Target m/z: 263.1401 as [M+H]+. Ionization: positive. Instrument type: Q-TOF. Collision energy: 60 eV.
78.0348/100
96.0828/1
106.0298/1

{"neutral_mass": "262.1317", "candidate_formulas": "C12H23O4P (-2.2 ppm), C13H23ClO3 (-2.9 ppm), C14H18N2O3 (+4.1 ppm); 13 CHNOPSFCl formulas within 10 ppm", "formula": "C14H18N2O3", "smiles": "COC(=O)C1CCN(C(=O)c2ccccn2)CC1C"}
